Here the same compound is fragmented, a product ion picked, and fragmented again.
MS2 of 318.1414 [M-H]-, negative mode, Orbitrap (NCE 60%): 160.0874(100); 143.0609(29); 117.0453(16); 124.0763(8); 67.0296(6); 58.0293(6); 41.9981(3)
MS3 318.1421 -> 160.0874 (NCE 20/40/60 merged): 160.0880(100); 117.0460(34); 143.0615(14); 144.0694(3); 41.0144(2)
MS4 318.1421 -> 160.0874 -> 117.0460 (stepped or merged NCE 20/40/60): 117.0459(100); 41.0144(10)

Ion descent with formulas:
C17H18F2N3O- -(C8H8F2O)-> C9H10N3- -(C2H5N)-> C7H5N2-
{"formula": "C17H19F2N3O", "smiles": "C1=CCCC1CC(=O)NC(C)c1nc2ccccc2n1C(F)F"}
